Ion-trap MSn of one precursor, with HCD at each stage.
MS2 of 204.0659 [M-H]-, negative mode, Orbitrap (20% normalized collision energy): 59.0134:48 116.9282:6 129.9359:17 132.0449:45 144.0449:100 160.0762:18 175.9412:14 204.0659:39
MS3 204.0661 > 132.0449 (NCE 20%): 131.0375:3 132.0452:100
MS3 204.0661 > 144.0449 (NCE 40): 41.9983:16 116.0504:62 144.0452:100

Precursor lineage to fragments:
C11H10NO3- -(C3H4O2)-> C8H6NO-
C11H10NO3- -(C2H4O2)-> C9H6NO-
Formula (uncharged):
C11H11NO3
Predicted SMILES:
O=C(O)CCC1C(=O)Nc2ccccc21
